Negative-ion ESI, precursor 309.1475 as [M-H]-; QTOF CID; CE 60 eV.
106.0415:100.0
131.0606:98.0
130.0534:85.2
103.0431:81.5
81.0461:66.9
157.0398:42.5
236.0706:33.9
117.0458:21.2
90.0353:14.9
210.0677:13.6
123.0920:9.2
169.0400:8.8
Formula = C16H18N6O
Fragments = 131.0606 C8H7N2-, 106.0415 C5H4N3-, 103.0431 C7H5N-
Smiles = Cc1nn(C(C)C)cc1C(=O)Nc1cccc(-c2cn[nH]n2)c1
